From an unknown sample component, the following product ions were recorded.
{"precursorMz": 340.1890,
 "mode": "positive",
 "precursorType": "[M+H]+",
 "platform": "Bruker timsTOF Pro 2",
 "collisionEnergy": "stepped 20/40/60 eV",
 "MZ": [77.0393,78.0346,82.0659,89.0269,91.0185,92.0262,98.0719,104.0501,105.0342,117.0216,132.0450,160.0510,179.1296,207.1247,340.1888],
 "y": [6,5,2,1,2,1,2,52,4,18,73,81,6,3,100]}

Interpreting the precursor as [M+H]+ gives M = 340.1890 - 1.0073, i.e. 339.1817 Da.
Mass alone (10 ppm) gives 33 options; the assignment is C17H21N7O, error +2.8 ppm, RDBE 11.
Sub-formulas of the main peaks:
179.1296 C9H15N4+, loss of C8H7N3O
160.0510 C8H6N3O+, loss of C9H16N4
105.0342 C7H5O+, loss of C10H17N7; benzoyl
78.0346 C5H4N+, loss of C12H18N6O
77.0393 C6H5+, loss of C11H17N7O; phenyl
Spectrum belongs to 5-[4-(4-ethyl-4H-1,2,4-triazol-3-yl)piperidine-1-carbonyl]-1-methyl-1H-1,2,3-benzotriazole (C17H21N7O); structure given as CCn1cnnc1C1CCN(C(=O)c2ccc3c(c2)nnn3C)CC1.
